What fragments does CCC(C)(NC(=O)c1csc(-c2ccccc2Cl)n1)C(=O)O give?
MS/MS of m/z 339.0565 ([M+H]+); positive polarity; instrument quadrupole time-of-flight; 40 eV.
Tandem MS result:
150.012:4 193.984:22[C9H5ClNS+] 220.994:4[C10H6ClN2S+] 221.978:100[C10H5ClNOS+] 239.989:8
Collision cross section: 177.7
